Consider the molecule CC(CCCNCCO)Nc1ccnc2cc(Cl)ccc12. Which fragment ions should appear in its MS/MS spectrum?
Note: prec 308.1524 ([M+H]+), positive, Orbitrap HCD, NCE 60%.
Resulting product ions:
Product m/z	41.0386	44.0495	45.0335	56.0494	58.0650	62.0600	69.0697	74.0599	112.1120	130.1226	156.0681	164.0262	179.0370	191.0371	205.0528	247.0997
INTENSITY	58	97	28	228	34	44	445	515	90	297	23	21	999	137	40	117
label	C3H5+	C2H6N+	C2H5O+	C3H6N+	C3H8N+	C2H8NO+	C5H9+	C3H8NO+	C7H14N+	C7H16NO+	C10H8N2+	C9H7ClN+	C9H8ClN2+	C10H8ClN2+	C11H10ClN2+	C14H16ClN2+
